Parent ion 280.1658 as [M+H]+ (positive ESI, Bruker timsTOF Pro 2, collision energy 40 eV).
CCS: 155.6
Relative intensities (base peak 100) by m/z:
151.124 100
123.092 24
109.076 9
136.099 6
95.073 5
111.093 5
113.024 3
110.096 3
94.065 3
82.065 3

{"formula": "C14H21N3O3", "name": "2-{[1-(1,3,5-trimethyl-1H-pyrazol-4-yl)propan-2-yl]carbamoyl}cyclopropane-1-carboxylic acid", "smiles": "Cc1nn(C)c(C)c1CC(C)NC(=O)C1CC1C(=O)O"}
